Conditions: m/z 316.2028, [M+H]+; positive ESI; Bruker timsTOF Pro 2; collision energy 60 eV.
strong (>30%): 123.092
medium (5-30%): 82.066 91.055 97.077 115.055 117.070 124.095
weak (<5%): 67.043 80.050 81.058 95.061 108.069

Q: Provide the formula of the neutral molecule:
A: C18H25N3O2
Q: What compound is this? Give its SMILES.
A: Cc1n[nH]c(C)c1C(C)CC(=O)NCC(O)Cc1ccccc1
Q: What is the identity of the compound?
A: 3-(3,5-dimethyl-1H-pyrazol-4-yl)-N-(2-hydroxy-3-phenylpropyl)butanamide
